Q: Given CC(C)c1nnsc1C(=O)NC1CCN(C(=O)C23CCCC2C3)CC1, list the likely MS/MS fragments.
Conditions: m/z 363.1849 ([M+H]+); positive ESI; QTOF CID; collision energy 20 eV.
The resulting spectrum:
(79.0542, 2)
(81.0699, 14)
(84.0807, 3)
(109.0650, 100)
(127.0216, 4)
(127.0866, 2)
(153.0660, 2)
(191.1547, 2)
(192.1387, 10)
(209.1650, 3)
(227.1218, 3)
(235.1446, 11)
(335.1791, 16)
(363.1852, 10)
